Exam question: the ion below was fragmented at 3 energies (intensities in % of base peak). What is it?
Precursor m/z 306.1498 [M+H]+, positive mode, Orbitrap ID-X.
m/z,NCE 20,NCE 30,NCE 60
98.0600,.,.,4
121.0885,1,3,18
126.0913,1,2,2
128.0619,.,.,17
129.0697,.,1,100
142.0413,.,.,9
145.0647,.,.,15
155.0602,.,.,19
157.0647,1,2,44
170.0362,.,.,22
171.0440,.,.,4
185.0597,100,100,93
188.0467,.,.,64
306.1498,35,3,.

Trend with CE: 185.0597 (C12H9O2+) dominant early, 129.0697 (C10H9+) dominant late.
Question: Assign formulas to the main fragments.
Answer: 185.0597 C12H9O2+; 170.0362 C11H6O2+; 157.0647 C11H9O+; 145.0647 C10H9O+; 129.0697 C10H9+; 128.0619 C10H8+; 121.0885 C8H11N+
Question: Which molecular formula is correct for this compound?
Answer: C20H19NO2
Question: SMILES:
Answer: O=C(Nc1ccc(C)cc1C)c1ccc2ccccc2c1OC
